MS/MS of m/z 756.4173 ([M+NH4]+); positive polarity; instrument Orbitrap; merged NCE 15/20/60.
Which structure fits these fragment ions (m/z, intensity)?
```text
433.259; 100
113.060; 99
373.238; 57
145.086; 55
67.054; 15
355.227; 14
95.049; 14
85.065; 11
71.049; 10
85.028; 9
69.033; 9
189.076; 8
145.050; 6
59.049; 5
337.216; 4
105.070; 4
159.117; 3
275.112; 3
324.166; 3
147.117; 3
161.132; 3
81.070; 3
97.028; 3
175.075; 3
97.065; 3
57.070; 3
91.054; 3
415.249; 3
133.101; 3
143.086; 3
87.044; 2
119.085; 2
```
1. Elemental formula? C38H58O14
2. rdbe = 10
3. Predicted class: Steroids and steroid derivatives / Steroid lactones
4. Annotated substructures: ester; lactone; alcohol; methoxy; glycoside; steroid-type tetracycle
5. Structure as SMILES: COC1CC(OC2CCC3(C)C(CCC4C3CCC3(C)C(C5=CC(=O)OC5)C(OC(C)=O)CC43O)C2)OC(C)C1OC1OC(CO)C(O)C(O)C1O
6. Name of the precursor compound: Urechitoxin
7. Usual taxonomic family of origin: Apocynaceae
